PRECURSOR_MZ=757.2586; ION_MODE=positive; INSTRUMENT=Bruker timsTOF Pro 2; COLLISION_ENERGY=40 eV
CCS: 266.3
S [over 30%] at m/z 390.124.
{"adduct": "[2M+Na]+", "formula": "C17H19F2N3O4"}
